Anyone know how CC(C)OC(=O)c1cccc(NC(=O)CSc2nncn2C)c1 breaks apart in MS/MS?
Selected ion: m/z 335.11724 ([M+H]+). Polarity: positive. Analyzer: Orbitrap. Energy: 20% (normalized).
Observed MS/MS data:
156.02229 (100, C5H6N3OS+), 275.05972 (10, C12H11N4O2S+), 293.07016 (66, C12H13N4O3S+), 335.11658 (31, C15H19N4O3S+)
